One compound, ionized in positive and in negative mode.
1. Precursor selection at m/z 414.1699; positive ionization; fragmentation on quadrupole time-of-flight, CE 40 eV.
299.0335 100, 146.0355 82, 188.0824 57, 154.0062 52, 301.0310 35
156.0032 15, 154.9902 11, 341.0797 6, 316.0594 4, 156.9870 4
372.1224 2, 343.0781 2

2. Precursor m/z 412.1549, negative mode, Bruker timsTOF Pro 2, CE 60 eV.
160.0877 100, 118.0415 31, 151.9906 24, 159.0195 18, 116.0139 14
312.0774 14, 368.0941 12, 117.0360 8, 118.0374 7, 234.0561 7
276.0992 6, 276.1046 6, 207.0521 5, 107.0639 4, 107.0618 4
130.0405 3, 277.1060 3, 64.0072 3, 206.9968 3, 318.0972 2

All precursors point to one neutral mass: 413.1626 from 414.1699 as [M+H]+, 413.1622 from 412.1549 as [M-H]-.
Suggest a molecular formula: C21H24ClN5O2. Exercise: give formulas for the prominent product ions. from the [M+H]+ precursor, 341.0797 C17H14ClN4O2+; 299.0335 C14H8ClN4O2+; 188.0824 C10H10N3O+; 154.0062 C7H5ClNO+; 146.0355 C7H4N3O+. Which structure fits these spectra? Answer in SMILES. CC(C)CNC(=O)c1ccc(NC(=O)c2cnc3c(cnn3C(C)C)c2)cc1Cl.
